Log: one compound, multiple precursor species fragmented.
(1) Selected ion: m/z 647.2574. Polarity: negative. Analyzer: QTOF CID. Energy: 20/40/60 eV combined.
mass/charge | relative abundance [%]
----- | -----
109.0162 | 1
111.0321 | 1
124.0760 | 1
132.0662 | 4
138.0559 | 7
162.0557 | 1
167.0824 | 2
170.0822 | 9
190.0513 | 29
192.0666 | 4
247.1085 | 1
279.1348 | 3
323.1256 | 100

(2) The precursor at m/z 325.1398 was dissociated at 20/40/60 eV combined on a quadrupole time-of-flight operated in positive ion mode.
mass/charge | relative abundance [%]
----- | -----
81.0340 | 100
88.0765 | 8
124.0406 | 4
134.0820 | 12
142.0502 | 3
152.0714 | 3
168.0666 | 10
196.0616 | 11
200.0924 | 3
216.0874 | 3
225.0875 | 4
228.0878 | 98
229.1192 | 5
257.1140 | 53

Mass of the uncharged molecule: 324.1323 from 647.2574 as [2M-H]-, 324.1325 from 325.1398 as [M+H]+.
1. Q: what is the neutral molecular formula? C15H20N2O6
2. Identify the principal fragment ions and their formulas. from the [2M-H]- precursor, 323.1256 C15H19N2O6-, 190.0513 C10H8NO3-, 170.0822 C8H12NO3-, 138.0559 C7H8NO2-, 132.0662 C5H10NO3-
3. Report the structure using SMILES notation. COCCN(CC(=O)O)C(=O)C1CC(=O)N(Cc2ccco2)C1
